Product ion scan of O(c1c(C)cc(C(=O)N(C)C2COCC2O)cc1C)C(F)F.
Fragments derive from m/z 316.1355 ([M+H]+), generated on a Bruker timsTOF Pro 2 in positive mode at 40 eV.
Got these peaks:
[316.136, 8] = C15H20F2NO4+
[199.057, 100] = C10H9F2O2+
[171.062, 3] = C9H9F2O+
[149.060, 51]
[123.061, 16]
[121.065, 2] = C8H9O+
[105.070, 3] = C8H9+
[103.055, 4] = C8H7+
